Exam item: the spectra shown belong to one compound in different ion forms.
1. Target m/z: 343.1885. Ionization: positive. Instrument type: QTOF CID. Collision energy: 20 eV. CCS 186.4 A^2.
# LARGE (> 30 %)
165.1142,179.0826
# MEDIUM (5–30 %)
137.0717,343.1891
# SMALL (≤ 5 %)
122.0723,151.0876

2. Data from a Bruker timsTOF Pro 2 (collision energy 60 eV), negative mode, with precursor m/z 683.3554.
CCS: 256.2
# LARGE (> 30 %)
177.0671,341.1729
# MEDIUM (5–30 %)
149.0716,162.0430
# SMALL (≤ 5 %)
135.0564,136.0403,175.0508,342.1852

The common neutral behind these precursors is 342.1812 from 343.1885 as [M+H]+; 342.1813 from 683.3554 as [2M-H]-.
FORMULA: C17H22N6O2
FRAGMENTS: from the [2M-H]- precursor, 341.1729 C17H21N6O2-, 177.0671 C9H9N2O2-, 149.0716 C8H9N2O-
SMILES: Cc1nc(C)c(CCC(=O)N2CCN(c3ncccn3)CC2)c(=O)[nH]1
NAME: 2,6-dimethyl-5-{3-oxo-3-[4-(pyrimidin-2-yl)piperazin-1-yl]propyl}-3,4-dihydropyrimidin-4-one
